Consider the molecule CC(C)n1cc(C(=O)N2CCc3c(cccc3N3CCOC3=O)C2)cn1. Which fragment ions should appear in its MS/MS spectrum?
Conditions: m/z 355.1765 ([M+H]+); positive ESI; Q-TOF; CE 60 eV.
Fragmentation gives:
S > 30 %: 95.0242 [C4H3N2O+]
M 5–30 %: 115.0547 [C9H7+], 116.0621 [C9H8+], 117.0633, 130.0658 [C9H8N+], 143.0736 [C10H9N+], 158.0973 [C11H12N+], 190.0870 [C11H12NO2+], 202.0871 [C12H12NO2+]
W ≤ 5 %: 91.0543 [C7H7+], 118.0658 [C8H8N+], 137.0716 [C7H9N2O+], 146.0969 [C10H12N+], 156.0813 [C11H10N+], 157.0892 [C11H11N+]
Ion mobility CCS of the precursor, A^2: 187.0
